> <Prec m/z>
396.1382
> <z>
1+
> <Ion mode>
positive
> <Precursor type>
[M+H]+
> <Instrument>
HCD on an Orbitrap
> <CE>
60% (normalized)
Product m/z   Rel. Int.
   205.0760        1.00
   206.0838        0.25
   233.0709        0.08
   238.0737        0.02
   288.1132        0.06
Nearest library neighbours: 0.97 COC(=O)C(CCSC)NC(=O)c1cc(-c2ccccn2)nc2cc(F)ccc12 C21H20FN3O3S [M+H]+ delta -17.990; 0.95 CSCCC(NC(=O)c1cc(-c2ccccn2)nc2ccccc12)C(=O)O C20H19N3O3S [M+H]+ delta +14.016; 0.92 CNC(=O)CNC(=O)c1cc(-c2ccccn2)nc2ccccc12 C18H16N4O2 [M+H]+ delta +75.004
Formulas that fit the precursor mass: C12H23FN7O3PS (+1.1 ppm), C21H21N3O3S (+1.4 ppm), C17H21N3O8 (-4.9 ppm); 70 CHNOPSFCl formulas within 5 ppm
Write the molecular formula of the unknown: C21H21N3O3S
Neutral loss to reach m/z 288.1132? C3H8O2S
Structure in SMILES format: COC(=O)C(CCSC)NC(=O)c1cc(-c2ccccn2)nc2ccccc12
